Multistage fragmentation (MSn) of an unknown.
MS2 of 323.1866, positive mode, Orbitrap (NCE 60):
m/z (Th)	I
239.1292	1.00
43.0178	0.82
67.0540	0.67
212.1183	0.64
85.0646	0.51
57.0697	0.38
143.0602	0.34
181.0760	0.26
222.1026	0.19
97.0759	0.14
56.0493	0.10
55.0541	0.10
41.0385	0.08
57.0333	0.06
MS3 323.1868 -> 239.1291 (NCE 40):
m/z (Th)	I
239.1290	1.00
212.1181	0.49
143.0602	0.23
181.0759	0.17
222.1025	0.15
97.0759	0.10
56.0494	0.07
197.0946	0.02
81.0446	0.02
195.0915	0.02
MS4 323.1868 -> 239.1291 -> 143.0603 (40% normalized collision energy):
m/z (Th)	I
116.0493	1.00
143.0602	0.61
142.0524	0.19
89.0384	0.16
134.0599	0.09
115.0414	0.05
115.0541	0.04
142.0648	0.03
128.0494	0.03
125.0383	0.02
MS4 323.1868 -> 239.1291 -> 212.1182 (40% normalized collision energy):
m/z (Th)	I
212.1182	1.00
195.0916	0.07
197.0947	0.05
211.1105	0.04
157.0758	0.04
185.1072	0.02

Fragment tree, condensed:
C19H23N4O+ -(C5H8O)-> C14H15N4+ -(CHN)-> C13H14N3+
Which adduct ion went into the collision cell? [M+H]+. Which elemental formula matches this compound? C19H22N4O. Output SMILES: Cc1nc2c(-c3ccccc3)cnn2c(NCC2CCCO2)c1C.
